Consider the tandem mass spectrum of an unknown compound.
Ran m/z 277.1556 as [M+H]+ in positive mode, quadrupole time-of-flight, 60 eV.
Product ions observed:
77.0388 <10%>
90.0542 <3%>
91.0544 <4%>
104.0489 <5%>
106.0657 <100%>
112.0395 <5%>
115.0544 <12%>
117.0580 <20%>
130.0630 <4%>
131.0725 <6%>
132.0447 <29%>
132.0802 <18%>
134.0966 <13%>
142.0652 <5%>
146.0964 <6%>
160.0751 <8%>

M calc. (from [M+H]+): 277.1556 - 1.0073 = 276.1483 Da
Entry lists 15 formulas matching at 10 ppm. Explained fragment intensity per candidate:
C15H20N2O3 +3.4 ppm, 100%
C13H17FN6 -5.6 ppm, 95%
C8H17FN8O2 +9.0 ppm, 85%
C15H20N2O3 accounts for m/z 112.0395 as C5H6NO2+, something the runner-up C13H17FN6 cannot do.
The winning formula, C15H20N2O3, shows a +3.4 ppm deviation and RDBE 7.
Reading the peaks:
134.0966 C9H12N+, loss of C6H9NO3
132.0802 C9H10N+, loss of C6H11NO3
132.0447 C8H6NO+, loss of C7H15NO2
117.0580 C8H7N+, loss of C7H14NO3
115.0544 C9H7+, loss of C6H14N2O3
106.0657 C7H8N+, loss of C8H13NO3
77.0388 C6H5+, loss of C9H16N2O3; phenyl
Fragmentation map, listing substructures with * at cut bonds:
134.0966 *N1CCCc2ccccc21
132.0802 *N1CCCc2ccccc21
115.0544 *CCCc1ccccc1*
77.0388 *c1ccccc1*
Match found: C15H20N2O3 / COCC(=O)NCCC(=O)N1CCCc2ccccc21
